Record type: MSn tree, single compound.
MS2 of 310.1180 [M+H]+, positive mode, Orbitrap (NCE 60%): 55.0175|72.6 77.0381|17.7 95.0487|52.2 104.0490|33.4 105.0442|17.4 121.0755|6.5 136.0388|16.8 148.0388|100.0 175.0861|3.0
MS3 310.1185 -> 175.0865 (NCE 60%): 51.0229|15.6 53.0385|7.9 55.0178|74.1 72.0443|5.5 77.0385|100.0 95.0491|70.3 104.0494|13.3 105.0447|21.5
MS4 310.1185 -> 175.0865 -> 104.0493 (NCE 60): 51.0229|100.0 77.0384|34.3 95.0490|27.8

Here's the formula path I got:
C17H16N3O3+ -(C7H5NO2)-> C10H11N2O+ -(C3H5NO)-> C7H6N+
Question: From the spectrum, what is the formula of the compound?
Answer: C17H15N3O3
Question: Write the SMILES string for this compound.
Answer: O=C(CCn1c(=O)oc2ccccc21)NN=Cc1ccccc1
